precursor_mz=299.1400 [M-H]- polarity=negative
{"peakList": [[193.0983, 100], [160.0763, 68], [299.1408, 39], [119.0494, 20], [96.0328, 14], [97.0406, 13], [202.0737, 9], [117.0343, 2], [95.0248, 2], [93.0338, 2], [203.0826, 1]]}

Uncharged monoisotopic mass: 300.1474. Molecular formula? C17H20N2O3. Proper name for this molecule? 1-[(1S)-1-(1-benzofuran-2-yl)ethyl]-3-[(1S,4R)-4-(hydroxymethyl)cyclopent-2-en-1-yl]urea. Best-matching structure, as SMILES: CC(NC(=O)NC1C=CC(CO)C1)c1cc2ccccc2o1. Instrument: Bruker timsTOF Pro 2. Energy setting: stepped 20/40/60 eV. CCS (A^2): 168.3.
